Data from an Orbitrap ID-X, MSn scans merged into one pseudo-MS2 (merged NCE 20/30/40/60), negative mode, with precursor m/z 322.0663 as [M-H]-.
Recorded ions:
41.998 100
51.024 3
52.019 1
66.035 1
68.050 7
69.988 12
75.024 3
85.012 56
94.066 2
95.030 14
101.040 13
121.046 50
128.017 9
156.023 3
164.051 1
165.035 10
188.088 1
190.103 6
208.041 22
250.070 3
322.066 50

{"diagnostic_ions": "41.998 = cyanate", "formula": "C14H14FN3O3S", "smiles": "CCc1nnsc1C(=O)NC(CC(=O)O)c1ccc(F)cc1"}
